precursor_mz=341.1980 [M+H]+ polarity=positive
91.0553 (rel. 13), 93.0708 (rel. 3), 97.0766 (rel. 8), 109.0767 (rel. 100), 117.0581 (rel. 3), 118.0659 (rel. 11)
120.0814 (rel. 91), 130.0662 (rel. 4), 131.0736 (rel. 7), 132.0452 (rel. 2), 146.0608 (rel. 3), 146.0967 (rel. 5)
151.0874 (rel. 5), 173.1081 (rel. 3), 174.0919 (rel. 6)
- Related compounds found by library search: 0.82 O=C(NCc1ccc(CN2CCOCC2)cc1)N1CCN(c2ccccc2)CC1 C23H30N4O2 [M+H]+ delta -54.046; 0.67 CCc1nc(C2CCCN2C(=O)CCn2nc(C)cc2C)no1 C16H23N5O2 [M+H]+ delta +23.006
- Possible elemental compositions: C19H24N4O2 (+2.3 ppm), C13H26F2N4O4 (-4.4 ppm), C14H24F4N4O (+6.2 ppm), C12H21FN10O (+6.9 ppm), C16H25F5N2 (-9.0 ppm); 37 CHNOPSFCl formulas within 10 ppm
- Neutral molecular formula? C19H24N4O2
- functional_groups: amide, lactam, benzene ring, pyrazole
- Structure, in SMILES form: Cc1ccc(N2CCC(NC(=O)CCc3cnn(C)c3C)C2=O)cc1
- Which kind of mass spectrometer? Bruker timsTOF Pro 2
- Collision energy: 60 eV
- CCS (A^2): 173.6
